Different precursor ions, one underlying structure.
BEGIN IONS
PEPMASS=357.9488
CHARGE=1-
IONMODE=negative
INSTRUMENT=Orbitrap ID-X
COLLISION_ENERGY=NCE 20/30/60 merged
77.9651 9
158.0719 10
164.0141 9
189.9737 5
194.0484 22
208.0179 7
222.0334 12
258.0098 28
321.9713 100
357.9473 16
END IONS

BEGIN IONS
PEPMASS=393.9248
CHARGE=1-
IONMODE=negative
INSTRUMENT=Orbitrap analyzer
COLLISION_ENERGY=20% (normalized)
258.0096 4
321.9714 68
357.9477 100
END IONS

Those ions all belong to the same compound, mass 358.9561 from 357.9488 as [M-H]-; 358.9554 from 393.9248 as [M+Cl]-.
formula: C9H11Cl2N3O4S2
fragments: from the [M-H]- precursor, 321.9713 C9H9ClN3O4S2-, 258.0098 C9H9ClN3O2S-, 222.0334 C9H8N3O2S-, 208.0179 C8H6N3O2S-, 77.9651 NO2S-
class: Thiadiazines / Benzothiadiazines
smiles: ClCC1Nc2cc(Cl)c(S(N)(=O)=O)cc2S(=O)(=O)N1C
name: methyclothiazide
